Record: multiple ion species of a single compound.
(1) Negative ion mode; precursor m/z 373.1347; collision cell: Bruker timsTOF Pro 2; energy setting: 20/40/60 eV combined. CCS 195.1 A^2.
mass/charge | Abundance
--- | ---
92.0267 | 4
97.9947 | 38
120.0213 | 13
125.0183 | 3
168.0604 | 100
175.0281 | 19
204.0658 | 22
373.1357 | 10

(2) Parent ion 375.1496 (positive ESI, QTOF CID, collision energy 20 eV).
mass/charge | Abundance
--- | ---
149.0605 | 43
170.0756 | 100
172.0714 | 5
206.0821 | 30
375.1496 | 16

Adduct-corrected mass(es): 374.1420 from 373.1347 as [M-H]-, 374.1423 from 375.1496 as [M+H]+.
FORMULA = C18H22N4O3S
FRAGMENTS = from the [M-H]- precursor, 204.0658 C11H10NO3-, 168.0604 C7H10N3S-, 97.9947 C3H2N2S-
SMILES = c1cc(OCC)ccc1C(=O)NCC(=O)N1CCN(c2nccs2)CC1
